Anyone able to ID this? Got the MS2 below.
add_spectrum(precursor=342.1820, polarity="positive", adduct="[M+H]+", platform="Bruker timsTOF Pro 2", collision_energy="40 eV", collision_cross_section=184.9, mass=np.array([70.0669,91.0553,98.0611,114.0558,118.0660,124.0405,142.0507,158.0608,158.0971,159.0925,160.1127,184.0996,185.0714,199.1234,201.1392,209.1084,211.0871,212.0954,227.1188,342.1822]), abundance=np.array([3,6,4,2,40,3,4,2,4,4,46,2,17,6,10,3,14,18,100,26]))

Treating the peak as [M+H]+ leaves a neutral of 342.1820 - 1.0073 = 341.1747 Da.
Within 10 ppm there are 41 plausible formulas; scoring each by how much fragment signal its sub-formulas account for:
C19H23N3O3 +2.3 ppm, 99%
C17H20FN7 -5.0 ppm, 93%
C12H20FN9O2 +6.8 ppm, 92%
Evidence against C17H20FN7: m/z 98.0611 is matched only by C5H8NO+ from C19H23N3O3.
In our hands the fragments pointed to C19H23N3O3: +2.3 ppm, RDBE 10.
Key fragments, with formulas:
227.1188 C14H15N2O+, loss of C5H9NO2
212.0954 C13H12N2O+, loss of C6H12NO2
211.0871 C13H11N2O+, loss of C6H13NO2
201.1392 C13H17N2+, loss of C6H7NO3
199.1234 C13H15N2+, loss of C6H9NO3
185.0714 C11H9N2O+, loss of C8H15NO2
159.0925 C10H11N2+, loss of C9H13NO3
142.0507 C6H8NO3+, loss of C13H16N2
91.0553 C7H7+, loss of C12H17N3O3
Structural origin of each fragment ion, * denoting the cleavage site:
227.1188 *C(=O)c1cnn(-c2ccc(C)cc2)c1C(C)C
201.1392 *c1cnn(-c2ccc(C)cc2)c1C(C)C
199.1234 *c1cnn(-c2ccc(C)cc2)c1C(C)C
185.0714 *C(=O)c1cnn(-c2ccc(C)cc2)c1*
Verdict: Cc1ccc(-n2ncc(C(=O)N3CCC(C(=O)O)C3)c2C(C)C)cc1 (formula C19H23N3O3).
